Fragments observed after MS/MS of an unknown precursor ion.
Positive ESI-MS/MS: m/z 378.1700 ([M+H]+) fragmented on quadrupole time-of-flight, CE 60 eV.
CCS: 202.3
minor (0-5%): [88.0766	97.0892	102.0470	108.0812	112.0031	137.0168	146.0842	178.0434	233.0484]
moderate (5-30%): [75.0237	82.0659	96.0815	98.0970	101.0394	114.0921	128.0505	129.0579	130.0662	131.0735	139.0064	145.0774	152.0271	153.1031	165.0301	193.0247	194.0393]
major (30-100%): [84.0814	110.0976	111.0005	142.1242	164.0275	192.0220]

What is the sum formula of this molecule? C18H24ClN5O2
SMILES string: c1(C)c(C(=O)NC2CCCN(CCOC)C2)nnn1-c1cccc(Cl)c1
Molecule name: 1-(3-chlorophenyl)-N-[1-(2-methoxyethyl)piperidin-3-yl]-5-methyl-1H-1,2,3-triazole-4-carboxamide
